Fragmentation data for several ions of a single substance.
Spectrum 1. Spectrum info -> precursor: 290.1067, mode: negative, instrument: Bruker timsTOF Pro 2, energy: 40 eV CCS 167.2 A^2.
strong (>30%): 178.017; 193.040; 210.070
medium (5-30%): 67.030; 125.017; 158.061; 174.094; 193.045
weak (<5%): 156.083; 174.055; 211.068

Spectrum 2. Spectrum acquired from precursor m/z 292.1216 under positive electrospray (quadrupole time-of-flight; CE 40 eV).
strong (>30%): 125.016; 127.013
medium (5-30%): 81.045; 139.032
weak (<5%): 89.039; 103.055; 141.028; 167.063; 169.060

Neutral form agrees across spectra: 291.1140 from 290.1067 as [M-H]-; 291.1143 from 292.1216 as [M+H]+.
1. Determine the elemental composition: C15H18ClN3O
2. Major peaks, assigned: from the [M-H]- precursor, 210.070 C11H13ClNO-; 174.094 C11H12NO-; 158.061 C10H8NO-; 125.017 C7H6Cl-; 67.030 C3H3N2-
3. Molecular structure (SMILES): CC(C)(Cc1cccc(Cl)c1)C(=O)NCc1cc[nH]n1
